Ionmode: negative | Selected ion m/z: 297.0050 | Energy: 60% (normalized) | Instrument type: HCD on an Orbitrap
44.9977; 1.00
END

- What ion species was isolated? [M+HCOO]-
- Write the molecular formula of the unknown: C9H7F3O3S
- Tentative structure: CS(=O)(=O)c1ccc(C=O)c(C(F)(F)F)c1
